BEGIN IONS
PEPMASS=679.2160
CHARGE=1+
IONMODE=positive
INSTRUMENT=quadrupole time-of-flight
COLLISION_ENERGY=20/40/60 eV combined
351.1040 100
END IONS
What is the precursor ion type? [2M+Na]+. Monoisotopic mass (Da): 328.1136. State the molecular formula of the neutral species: C17H14F2N4O.
